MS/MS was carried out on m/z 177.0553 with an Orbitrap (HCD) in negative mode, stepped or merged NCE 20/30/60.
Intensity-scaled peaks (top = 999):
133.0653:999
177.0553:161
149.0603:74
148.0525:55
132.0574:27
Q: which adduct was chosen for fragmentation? [M-H]-. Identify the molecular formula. C10H10O3. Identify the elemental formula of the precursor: C10H9O3-. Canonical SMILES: Cc1cccc2c1OC(C(=O)O)C2. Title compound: 7-Methyl-2,3-dihydrobenzofuran-2-carboxylic acid.
